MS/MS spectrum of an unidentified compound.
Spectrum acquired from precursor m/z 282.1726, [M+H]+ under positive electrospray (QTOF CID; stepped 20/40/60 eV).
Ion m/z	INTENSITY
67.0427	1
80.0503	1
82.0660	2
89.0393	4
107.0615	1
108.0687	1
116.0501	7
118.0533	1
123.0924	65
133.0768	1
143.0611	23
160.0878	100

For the [M+H]+ case the neutral comes to 282.1726 - 1.0073 = 281.1653 Da.
Within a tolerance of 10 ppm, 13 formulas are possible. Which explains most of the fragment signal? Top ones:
C13H20FN5O +0.5 ppm, 87%
C15H24ClN3 -2.0 ppm, 36%
C16H19N5 +4.5 ppm, 98%
C13H23N5S -7.4 ppm, 87%
C16H19N5 explains the most fragment signal, so it is taken as the formula (+4.5 ppm, 10 rings plus double bonds).
Product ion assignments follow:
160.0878 C9H10N3+, loss of C7H10N2
143.0611 C9H7N2+, loss of C7H13N3
123.0924 C7H11N2+, loss of C9H9N3
Cleavage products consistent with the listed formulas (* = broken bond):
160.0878 *Nc1ncnc2ccc(C)cc12
143.0611 *c1ncnc2ccc(C)cc12
123.0924 *C(C)c1cn(C)nc1C
Structure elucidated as Cc1ccc2ncnc(NC(C)c3cn(C)nc3C)c2c1; its formula is C16H19N5.
